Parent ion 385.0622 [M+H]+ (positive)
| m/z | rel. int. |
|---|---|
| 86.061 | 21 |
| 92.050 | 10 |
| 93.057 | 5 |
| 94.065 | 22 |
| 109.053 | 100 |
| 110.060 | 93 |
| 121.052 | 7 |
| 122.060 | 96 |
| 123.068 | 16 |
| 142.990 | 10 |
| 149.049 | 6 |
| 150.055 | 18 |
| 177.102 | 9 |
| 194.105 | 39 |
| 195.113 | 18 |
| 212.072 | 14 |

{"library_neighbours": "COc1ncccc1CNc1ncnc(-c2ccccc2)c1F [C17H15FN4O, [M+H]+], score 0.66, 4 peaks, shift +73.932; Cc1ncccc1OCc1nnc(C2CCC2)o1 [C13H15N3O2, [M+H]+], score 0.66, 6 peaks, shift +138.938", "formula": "C16H17ClN2O5S", "groups": "amide; phenol; aniline nitrogen; sulfonamide; benzene ring; aryl chloride", "smiles": "CCNC(=O)COc1cccc(NS(=O)(=O)c2cccc(Cl)c2O)c1", "instrument": "Bruker timsTOF Pro 2", "collision_energy": "40 eV", "ccs": "177.4"}
